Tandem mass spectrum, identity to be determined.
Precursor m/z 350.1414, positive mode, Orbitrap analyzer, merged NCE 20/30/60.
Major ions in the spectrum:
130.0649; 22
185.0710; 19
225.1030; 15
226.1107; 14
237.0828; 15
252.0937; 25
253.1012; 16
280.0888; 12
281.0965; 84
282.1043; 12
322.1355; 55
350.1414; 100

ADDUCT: [M+H]+
FORMULA: C19H16FN5O
SMILES: Cc1c(-c2ccc3c(c2)CN(C2CC2)C3=O)nnn1-c1cccnc1F
NAME: CFMTI
